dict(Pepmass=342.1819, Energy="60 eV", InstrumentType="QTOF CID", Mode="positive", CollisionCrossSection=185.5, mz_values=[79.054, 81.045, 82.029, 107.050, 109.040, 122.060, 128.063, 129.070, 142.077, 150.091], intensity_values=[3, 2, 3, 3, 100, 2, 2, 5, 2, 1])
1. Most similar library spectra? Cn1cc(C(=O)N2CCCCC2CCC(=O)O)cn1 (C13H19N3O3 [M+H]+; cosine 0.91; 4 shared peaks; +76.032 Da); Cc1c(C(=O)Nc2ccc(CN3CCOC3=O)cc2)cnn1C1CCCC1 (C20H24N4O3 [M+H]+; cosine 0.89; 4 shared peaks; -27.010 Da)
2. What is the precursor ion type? [M+H]+
3. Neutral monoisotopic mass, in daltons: 341.1739
4. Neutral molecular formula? C19H23N3O3
5. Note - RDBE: 10
6. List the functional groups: carboxylic acid; amide; benzene ring; piperidine; pyrazole
7. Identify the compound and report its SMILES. Cn1cc(C(=O)N2CCC(C(CC(=O)O)c3ccccc3)CC2)cn1
